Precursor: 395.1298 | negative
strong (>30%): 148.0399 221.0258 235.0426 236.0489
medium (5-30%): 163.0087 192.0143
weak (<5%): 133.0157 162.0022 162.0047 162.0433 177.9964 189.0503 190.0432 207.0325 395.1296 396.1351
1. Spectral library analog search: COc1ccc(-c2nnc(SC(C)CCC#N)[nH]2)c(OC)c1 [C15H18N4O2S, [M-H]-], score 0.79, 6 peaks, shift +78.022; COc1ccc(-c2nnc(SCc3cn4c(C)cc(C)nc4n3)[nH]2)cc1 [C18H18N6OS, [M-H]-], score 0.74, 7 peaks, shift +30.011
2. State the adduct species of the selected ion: [M-H]-
3. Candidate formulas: C19H20N6O2S (+0.6 ppm), C15H23ClF2N4O4 (-1.3 ppm), C18H24N2O6S (+4.0 ppm), C13H22ClF5N4O2 (+4.9 ppm); 160 CHNOPSFCl formulas within 10 ppm
4. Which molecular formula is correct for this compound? C19H20N6O2S
5. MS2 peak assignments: 236.0489 C10H10N3O2S-; 190.0432 C9H8N3S-
6. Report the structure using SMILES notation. c1(C)cc(C)n2cc(CSc3nnc(-c4ccc(OC)cc4OC)[nH]3)nc2n1
7. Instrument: Bruker timsTOF Pro 2
8. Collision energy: 40 eV
9. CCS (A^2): 198.1
